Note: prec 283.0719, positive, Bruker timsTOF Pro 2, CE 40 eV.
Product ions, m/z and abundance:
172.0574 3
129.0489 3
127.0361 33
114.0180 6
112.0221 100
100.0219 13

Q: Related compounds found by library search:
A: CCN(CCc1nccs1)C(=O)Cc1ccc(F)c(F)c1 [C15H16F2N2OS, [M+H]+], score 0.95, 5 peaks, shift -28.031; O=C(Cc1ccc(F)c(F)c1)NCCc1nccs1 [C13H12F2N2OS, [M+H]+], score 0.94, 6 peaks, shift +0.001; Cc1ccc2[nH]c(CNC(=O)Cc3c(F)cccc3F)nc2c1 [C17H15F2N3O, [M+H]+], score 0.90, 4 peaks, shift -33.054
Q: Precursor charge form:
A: [M+H]+
Q: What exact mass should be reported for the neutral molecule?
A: 282.0638
Q: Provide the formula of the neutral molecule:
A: C13H12F2N2OS
Q: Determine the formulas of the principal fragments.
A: 172.0574 C8H8F2NO+, 127.0361 C7H5F2+, 112.0221 C5H6NS+, 100.0219 C4H6NS+
Q: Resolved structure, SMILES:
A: O=C(Cc1c(F)cccc1F)NCCc1nccs1
